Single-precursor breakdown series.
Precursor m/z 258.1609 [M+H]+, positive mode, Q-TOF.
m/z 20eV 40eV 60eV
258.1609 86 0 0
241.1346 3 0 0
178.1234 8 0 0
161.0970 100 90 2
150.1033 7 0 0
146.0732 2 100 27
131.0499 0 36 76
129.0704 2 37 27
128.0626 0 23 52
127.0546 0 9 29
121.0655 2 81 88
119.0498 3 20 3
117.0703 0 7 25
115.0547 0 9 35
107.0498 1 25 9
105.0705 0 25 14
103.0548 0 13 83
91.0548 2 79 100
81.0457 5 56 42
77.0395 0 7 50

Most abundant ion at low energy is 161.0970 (C11H13O+); at high energy it is 91.0548 (C7H7+).
{"fragments": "161.0970 C11H13O+; 131.0499 C9H7O+; 129.0704 C10H9+; 128.0626 C10H8+; 127.0546 C10H7+; 121.0655 C8H9O+; 119.0498 C8H7O+; 117.0703 C9H9+", "formula": "C15H19N3O", "smiles": "COc1ccc(C2CCCN2Cc2cc[nH]n2)cc1"}
